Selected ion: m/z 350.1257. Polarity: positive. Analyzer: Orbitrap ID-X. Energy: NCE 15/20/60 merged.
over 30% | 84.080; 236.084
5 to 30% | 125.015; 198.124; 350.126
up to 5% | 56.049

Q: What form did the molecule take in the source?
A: [M+H]+
Q: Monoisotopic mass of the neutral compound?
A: 349.1193
Q: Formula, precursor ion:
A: C17H21ClN3O3+
Q: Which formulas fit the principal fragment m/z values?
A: 236.084 C13H15ClNO+; 125.015 C7H6Cl+; 84.080 C5H10N+
Q: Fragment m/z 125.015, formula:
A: C7H6Cl+
Q: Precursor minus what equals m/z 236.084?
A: C4H6N2O2
Q: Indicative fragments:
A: 125.015 = chlorobenzyl, 84.080 = tetrahydropyridinium (piperidine type)
Q: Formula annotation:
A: C17H20ClN3O3
Q: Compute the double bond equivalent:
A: 9
Q: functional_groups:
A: amide; methoxy; benzene ring; piperidine; aryl chloride
Q: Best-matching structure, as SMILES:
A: COCc1noc(C2CCCCN2C(=O)Cc2ccccc2Cl)n1
